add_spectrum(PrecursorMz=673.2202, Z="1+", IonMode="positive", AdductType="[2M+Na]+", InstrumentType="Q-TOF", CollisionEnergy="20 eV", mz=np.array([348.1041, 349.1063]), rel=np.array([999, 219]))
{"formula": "C14H14F3N5O", "fragments": "348.1041 C14H14F3N5NaO+"}
